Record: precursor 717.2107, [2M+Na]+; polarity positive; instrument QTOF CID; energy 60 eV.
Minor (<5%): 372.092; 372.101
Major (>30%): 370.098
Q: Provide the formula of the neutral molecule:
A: C17H18FN3O2S
